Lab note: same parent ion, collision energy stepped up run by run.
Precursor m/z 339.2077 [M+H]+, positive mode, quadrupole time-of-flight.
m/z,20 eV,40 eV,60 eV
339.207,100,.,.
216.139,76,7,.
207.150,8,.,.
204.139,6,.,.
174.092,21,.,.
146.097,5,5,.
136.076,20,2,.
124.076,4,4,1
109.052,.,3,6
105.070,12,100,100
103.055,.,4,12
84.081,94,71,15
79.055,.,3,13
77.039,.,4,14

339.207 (C21H27N2O2+) rules the low-energy spectrum, and 105.070 (C8H9+) rules the high-energy one.
Neutral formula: C21H26N2O2
Proposed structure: COc1ccccc1NC1CCN(C(=O)C(C)c2ccccc2)CC1
What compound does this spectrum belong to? 1-{4-[(2-methoxyphenyl)amino]piperidin-1-yl}-2-phenylpropan-1-one
